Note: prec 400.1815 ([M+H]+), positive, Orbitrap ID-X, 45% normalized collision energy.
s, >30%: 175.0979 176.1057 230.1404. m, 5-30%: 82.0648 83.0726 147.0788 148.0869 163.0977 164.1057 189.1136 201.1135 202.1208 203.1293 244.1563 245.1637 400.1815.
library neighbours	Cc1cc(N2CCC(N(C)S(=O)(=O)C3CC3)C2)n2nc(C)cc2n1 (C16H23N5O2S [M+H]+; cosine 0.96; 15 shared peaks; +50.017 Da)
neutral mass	399.1729
candidate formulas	C20H31ClNO3P (+3.0 ppm), C11H27FN9O2PS (+3.0 ppm), C20H25N5O2S (+3.3 ppm), C13H25F3N7O2P (-4.3 ppm), C14H25ClF3N7O (-4.8 ppm); 44 CHNOPSFCl formulas within 5 ppm
formula	C20H25N5O2S
groups	sulfonamide; benzene ring; pyrrolidine; pyrazole; pyrimidine
smiles	Cc1cc(N2CCC(N(C)S(=O)(=O)Cc3ccccc3)C2)n2nc(C)cc2n1
